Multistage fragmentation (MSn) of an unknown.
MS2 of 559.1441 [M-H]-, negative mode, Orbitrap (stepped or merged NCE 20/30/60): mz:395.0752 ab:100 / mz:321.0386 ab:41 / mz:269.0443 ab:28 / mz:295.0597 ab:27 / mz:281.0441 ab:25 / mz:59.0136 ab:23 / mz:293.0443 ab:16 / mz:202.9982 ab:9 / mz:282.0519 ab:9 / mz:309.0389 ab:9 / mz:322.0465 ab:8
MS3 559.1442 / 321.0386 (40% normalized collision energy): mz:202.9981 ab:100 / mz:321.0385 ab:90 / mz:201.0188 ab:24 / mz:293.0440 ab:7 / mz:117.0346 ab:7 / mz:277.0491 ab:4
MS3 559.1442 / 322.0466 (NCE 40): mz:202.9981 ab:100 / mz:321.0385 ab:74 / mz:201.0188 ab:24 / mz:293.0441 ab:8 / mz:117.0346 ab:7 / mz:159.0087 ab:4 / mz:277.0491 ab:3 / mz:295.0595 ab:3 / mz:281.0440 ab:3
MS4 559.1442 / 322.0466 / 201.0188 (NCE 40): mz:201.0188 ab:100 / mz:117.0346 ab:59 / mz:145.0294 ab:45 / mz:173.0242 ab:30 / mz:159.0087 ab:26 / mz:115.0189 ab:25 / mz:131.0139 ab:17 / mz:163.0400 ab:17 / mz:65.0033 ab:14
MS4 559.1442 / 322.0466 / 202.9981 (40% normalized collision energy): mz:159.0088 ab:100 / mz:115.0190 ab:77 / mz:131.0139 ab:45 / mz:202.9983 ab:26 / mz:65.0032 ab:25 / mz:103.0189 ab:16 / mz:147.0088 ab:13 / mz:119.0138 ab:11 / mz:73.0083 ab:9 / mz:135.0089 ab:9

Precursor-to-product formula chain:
C27H27O13-, minus C9H18O7 gives C18H9O6-
C27H27O13-, minus C9H17O7 gives C18H10O6-, minus C8H7O gives C10H3O5-
Provide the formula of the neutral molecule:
C27H28O13
Which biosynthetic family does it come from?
Shikimates and Phenylpropanoids; Flavonoids
Compound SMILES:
c1(O)c(C2OC(C)C(=O)C(O)C2OC2OC(C)C(O)C(O)C2O)c(O)cc2oc(-c3ccc(O)cc3)cc(=O)c12
Library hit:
Apimaysin
In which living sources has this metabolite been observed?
Zea mays
